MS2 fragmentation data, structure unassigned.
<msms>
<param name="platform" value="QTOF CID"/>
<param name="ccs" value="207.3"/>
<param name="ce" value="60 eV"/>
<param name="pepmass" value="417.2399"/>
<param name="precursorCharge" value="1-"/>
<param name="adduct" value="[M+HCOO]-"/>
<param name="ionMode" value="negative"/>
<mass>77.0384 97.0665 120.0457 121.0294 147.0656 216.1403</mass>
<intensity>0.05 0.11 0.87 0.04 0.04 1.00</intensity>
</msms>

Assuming [M+HCOO]-, subtracting the adduct gives 417.2399 - 44.9982 = 372.2417 Da for the neutral.
At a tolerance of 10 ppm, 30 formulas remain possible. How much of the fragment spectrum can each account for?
C15H32N8OS -0.8 ppm, 100%
C22H32N2O3 +1.1 ppm, 100%
C20H34F2N2S +1.7 ppm, 100%
C18H28N8O +8.3 ppm, 100%
The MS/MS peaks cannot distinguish C22H32N2O3 from C18H28N8O. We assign C22H32N2O3 (+1.1 ppm error, RDBE 8).
MS2 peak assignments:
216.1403 C14H18NO-, loss of C9H15NO4
121.0294 C7H5O2-, loss of C16H28N2O3
120.0457 C7H6NO-, loss of C16H27NO4
97.0665 C6H9O-, loss of C17H24N2O4
77.0384 C6H5-, loss of C17H28N2O5
Give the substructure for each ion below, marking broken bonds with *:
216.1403 *C1(CC)CCN(C(=O)c2ccccc2)CC1
120.0457 *N(*)C(=O)c1ccccc1
97.0665 *C1CCCCC1O
77.0384 *c1ccccc1
The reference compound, CCC1(C(=O)NCC2CCCCC2O)CCN(C(=O)c2ccccc2)CC1, has the formula C22H32N2O3.
